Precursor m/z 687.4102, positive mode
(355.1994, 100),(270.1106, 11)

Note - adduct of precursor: [2M+Na]+
Formula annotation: C19H28N2O3
Predicted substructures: urea, benzene ring
SMILES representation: Cc1ccc(CNC(=O)N(C)C2CCC2)c(OCC2CCCO2)c1
Which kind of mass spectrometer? Bruker timsTOF Pro 2
Which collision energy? 20/40/60 eV combined
Collision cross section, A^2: 257.0
